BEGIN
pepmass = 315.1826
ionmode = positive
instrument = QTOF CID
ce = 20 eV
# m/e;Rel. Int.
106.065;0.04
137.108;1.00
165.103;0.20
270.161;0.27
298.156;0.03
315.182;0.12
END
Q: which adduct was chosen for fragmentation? [M+H]+. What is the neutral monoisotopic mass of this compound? 314.1743. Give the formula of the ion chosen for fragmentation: C17H23N4O2+. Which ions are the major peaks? 270.161 C16H20N3O+, 165.103 C9H13N2O+, 137.108 C8H13N2+. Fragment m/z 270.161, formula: C16H20N3O+. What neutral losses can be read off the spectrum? CH3NO (formamide (or NH3 + CO)) to 270.161. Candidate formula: C17H22N4O2. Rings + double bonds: 9. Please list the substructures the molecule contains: amide, benzene ring, pyrazole. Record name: N-[carbamoyl(phenyl)methyl]-2-(1,3,5-trimethyl-1H-pyrazol-4-yl)propanamide. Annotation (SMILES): Cc1nn(C)c(C)c1C(C)C(=O)NC(C(N)=O)c1ccccc1.
